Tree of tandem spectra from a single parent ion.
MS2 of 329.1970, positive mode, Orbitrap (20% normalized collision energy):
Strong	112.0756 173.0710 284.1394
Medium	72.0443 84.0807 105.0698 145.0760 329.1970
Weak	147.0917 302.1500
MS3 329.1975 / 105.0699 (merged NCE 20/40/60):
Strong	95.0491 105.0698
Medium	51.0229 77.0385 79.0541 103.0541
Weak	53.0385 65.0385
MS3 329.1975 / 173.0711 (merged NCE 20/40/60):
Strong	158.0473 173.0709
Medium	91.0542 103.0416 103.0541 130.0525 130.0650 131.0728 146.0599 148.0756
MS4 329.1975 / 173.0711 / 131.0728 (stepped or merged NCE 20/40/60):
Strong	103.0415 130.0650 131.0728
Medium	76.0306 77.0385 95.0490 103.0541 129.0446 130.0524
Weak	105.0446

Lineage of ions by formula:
C18H25N4O2+, minus C10H16N4O2 gives C8H9+
C18H25N4O2+, minus C8H16N2O gives C10H9N2O+, minus CNO gives C9H9N+
- Adduct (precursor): [M+H]+
- what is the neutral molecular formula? C18H24N4O2
- Suggested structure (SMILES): Cc1ccccc1Cc1noc(C2CCN(C(=O)N(C)C)CC2)n1
